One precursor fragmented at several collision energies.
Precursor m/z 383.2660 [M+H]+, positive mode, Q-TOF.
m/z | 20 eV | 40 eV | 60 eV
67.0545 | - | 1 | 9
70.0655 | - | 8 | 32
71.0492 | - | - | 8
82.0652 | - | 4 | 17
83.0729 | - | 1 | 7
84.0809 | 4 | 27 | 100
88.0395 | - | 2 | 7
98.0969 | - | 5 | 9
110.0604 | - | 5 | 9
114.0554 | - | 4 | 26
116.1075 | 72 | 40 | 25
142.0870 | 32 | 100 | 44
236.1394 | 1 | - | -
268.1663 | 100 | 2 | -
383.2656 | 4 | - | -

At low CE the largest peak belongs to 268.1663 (C13H22N3O3+); by high CE, 84.0809 (C5H10N+) is largest.
What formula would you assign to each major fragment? 268.1663 C13H22N3O3+, 142.0870 C7H12NO2+, 116.1075 C6H14NO+, 114.0554 C5H8NO2+, 84.0809 C5H10N+, 82.0652 C5H8N+, 70.0655 C4H8N+. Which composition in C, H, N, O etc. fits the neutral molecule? C19H34N4O4. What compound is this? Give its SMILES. COC1CCN(C(=O)NC2(CNC(=O)N3CCC(OC)CC3)CCC2)CC1.
